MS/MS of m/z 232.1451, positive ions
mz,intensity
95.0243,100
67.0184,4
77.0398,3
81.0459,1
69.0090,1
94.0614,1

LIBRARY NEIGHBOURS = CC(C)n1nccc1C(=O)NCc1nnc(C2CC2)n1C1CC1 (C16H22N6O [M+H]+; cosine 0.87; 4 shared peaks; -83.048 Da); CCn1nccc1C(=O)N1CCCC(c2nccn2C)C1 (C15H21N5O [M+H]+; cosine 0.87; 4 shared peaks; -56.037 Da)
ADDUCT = [M+H-H2O]+
FORMULA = C13H19N3O2
FRAGMENTS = 95.0243 C4H3N2O+, 67.0184 C4H3O+
SMILES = CC(C)n1ccc(C(=O)N2CC(O)C3(CC3)C2)n1
NAME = 5-[1-(propan-2-yl)-1H-pyrazole-3-carbonyl]-5-azaspiro[2.4]heptan-7-ol
INSTRUMENT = Bruker timsTOF Pro 2
COLLISION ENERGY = 60 eV
CCS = 151.4
